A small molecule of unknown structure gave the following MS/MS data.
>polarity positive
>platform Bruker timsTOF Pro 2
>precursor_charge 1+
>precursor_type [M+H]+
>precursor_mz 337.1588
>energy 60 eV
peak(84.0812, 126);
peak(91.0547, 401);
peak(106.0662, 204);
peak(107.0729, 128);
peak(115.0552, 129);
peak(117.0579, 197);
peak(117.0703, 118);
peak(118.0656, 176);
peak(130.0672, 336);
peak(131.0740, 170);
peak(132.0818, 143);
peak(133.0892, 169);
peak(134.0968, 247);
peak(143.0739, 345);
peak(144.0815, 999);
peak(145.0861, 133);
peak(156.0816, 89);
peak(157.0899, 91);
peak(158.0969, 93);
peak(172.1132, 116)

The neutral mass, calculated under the [M+H]+ assumption, is 337.1588 - 1.0073 = 336.1515 Da.
51 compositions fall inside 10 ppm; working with C17H24N2O3S (+2.3 ppm; RDBE 7).
Here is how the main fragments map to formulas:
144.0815 C10H10N+, loss of C7H15NO3S
143.0739 C10H9N+, loss of C7H16NO3S
134.0968 C9H12N+, loss of C8H13NO3S
133.0892 C9H11N+, loss of C8H14NO3S
131.0740 C9H9N+, loss of C8H16NO3S
118.0656 C8H8N+, loss of C9H17NO3S
117.0579 C8H7N+, loss of C9H18NO3S
106.0662 C7H8N+, loss of C10H17NO3S
91.0547 C7H7+, loss of C10H18N2O3S; benzyl/tropylium
Pieces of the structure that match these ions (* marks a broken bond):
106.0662 *Cc1cccc(N*)c1
91.0547 *Cc1cccc(*)c1
Answer: C17H24N2O3S, CC(C)S(=O)(=O)Cc1cccc(NC2CCN(C3CC3)C2=O)c1
